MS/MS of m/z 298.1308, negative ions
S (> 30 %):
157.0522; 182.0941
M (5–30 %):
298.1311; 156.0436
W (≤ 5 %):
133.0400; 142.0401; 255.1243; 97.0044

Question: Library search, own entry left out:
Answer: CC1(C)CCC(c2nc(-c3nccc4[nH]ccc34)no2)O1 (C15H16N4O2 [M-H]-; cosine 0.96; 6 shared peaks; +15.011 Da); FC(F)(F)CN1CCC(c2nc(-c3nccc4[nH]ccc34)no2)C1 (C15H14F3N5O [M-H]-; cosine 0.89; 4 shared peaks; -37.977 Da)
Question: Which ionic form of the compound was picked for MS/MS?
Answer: [M-H]-
Question: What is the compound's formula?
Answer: C15H17N5O2
Question: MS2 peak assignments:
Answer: 182.0941 C8H12N3O2-; 157.0522 C8H5N4-; 133.0400 C7H5N2O-
Question: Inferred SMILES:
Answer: c1cc2c(-c3noc(C4CN(C)CC(C)O4)n3)nccc2[nH]1
Question: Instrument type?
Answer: Bruker timsTOF Pro 2
Question: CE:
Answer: stepped 20/40/60 eV
Question: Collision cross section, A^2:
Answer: 180.0
